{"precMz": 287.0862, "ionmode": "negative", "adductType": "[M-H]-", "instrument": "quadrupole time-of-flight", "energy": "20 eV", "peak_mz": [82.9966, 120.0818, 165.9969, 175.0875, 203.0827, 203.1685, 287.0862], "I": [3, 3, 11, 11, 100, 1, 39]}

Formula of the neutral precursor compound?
C15H16N2O2S
Best-matching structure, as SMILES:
CCc1ccccc1NC(=O)CNC(=O)c1cccs1
